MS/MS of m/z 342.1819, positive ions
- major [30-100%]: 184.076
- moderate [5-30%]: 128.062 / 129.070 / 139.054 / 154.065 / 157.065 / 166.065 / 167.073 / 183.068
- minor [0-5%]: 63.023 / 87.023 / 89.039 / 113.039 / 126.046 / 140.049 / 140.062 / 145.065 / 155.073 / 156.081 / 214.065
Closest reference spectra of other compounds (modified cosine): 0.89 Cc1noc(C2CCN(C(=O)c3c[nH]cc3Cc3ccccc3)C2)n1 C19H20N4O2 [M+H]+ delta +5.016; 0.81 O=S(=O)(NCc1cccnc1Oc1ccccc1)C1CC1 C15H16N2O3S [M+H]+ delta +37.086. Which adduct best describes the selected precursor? [M+H]+. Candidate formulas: C13H29Cl2N5O (-0.9 ppm), C16H24FN3O4 (-1.4 ppm), C19H23N3O3 (+2.0 ppm), C17H25F2N3S (+2.6 ppm), C17H28NO4P (-2.8 ppm); 21 CHNOPSFCl formulas within 5 ppm. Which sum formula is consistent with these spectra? C19H23N3O3. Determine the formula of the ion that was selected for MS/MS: C19H24N3O3+. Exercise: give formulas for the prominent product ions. 184.076 C12H10NO+; 166.065 C12H8N+; 139.054 C11H7+. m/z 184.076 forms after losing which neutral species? C7H14N2O2. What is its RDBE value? 10. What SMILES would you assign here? COCC(=O)N1CCN(C(=O)c2c[nH]cc2Cc2ccccc2)CC1. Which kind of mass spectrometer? Orbitrap ID-X, MSn scans merged into one pseudo-MS2. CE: NCE 20/30/40/60 merged.
